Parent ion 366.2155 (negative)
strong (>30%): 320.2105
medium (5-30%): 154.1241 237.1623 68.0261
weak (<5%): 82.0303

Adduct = [M+HCOO]-
Candidate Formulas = C16H27N5O2 (+2.6 ppm), C14H32N3O3P (-2.6 ppm), C15H32ClN3O2 (-3.1 ppm), C11H28ClN9 (+5.2 ppm); 10 CHNOPSFCl formulas within 10 ppm
Formula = C16H27N5O2
Precursor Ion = C17H28N5O4-
Fragments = 320.2105 C16H26N5O2-, 237.1623 C13H21N2O2-, 154.1241 C9H16NO-, 82.0303 C4H4NO-, 68.0261 C2H2N3-
Neutral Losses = CH2O2 (formic acid from the adduct) to 320.2105
Groups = amide; alcohol; tertiary amine; pyrrolidine
Smiles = CC1CCC(NC(=O)CN2CCC(O)(Cn3ccnn3)C2)CC1
Name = 2-{3-hydroxy-3-[(1H-1,2,3-triazol-1-yl)methyl]pyrrolidin-1-yl}-N-(4-methylcyclohexyl)acetamide
Instrument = Bruker timsTOF Pro 2
Collision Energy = 20/40/60 eV combined
Ccs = 189.4
